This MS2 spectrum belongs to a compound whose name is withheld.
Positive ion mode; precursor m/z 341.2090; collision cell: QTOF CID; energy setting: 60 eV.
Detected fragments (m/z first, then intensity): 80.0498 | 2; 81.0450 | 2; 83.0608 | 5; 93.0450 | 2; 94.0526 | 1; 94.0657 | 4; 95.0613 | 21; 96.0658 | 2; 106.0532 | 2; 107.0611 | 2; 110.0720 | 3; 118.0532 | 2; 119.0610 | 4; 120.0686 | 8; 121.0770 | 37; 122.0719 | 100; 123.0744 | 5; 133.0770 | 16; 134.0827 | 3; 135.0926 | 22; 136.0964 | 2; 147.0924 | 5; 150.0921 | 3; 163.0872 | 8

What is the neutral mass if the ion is [M+H]+? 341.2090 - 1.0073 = 340.2017 Da.
Considering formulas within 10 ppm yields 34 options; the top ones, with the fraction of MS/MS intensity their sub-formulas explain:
C18H24N6O +1.7 ppm, 95%
C15H25FN6O2 -1.7 ppm, 96%
C16H29N4O2P -3.2 ppm, 96%
C17H29ClN4O -3.7 ppm, 95%
Tied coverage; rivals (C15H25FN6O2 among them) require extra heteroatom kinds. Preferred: C18H24N6O, +1.7 ppm, RDBE 10.
Fragment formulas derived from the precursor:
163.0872 C9H11N2O+, loss of C9H14N4
135.0926 C8H11N2+, loss of C10H14N4O
133.0770 C8H9N2+, loss of C10H16N4O
122.0719 C6H8N3+, loss of C12H17N3O
121.0770 C7H9N2+, loss of C11H16N4O
120.0686 C7H8N2+, loss of C11H17N4O
95.0613 C5H7N2+, loss of C13H18N4O
Structural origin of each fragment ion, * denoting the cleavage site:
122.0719 *CNc1cc(C)ncn1
95.0613 *c1cc(C)ncn1
Identity: (5R,6S)-1-cyclopropyl-6-(1-methyl-1H-imidazol-2-yl)-5-{[(6-methylpyrimidin-4-yl)amino]methyl}piperidin-2-one, C18H24N6O, structure Cc1cc(NCC2CCC(=O)N(C3CC3)C2c2nccn2C)ncn1.
